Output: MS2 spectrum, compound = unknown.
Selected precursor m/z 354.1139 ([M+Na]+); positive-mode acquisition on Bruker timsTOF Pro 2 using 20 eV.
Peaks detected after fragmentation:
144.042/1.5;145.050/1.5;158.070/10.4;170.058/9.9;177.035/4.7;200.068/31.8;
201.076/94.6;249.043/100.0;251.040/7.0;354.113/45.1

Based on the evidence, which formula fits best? C18H21NO3S. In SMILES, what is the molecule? COc1ccccc1NC(=O)C(C)S(=O)Cc1cccc(C)c1. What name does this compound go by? N-(2-methoxyphenyl)-2-[(3-methylphenyl)methanesulfinyl]propanamide.
